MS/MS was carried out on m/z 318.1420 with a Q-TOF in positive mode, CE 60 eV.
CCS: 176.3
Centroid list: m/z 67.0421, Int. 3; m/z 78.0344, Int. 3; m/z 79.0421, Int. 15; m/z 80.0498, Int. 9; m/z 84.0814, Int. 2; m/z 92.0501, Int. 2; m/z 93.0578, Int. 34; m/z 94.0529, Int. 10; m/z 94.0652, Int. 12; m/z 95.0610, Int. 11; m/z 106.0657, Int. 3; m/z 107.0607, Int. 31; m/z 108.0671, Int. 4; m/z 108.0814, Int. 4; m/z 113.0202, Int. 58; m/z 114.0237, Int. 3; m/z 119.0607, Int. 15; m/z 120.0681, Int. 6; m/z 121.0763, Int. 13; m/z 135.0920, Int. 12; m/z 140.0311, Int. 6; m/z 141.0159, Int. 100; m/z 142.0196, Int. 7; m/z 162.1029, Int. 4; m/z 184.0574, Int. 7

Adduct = [M+H]+
Formula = C17H17F2N3O
Groups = amide; aniline nitrogen; benzene ring; pyridine; piperazine; aryl fluoride
Smiles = CC1CN(c2ccncc2)CCN1C(=O)c1cc(F)cc(F)c1
